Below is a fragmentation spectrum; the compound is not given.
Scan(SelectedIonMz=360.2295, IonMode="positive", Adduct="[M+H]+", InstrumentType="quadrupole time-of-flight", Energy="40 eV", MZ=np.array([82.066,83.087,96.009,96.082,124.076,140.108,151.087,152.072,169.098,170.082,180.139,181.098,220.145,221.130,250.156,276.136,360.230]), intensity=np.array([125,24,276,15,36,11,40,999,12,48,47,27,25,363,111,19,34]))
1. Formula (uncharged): C20H29N3O3
2. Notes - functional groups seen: amide
3. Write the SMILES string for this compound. CC(C)(C)c1nc(C(=O)N2CC3(CN(C(=O)CC4CC4(C)C)C3)C2)co1
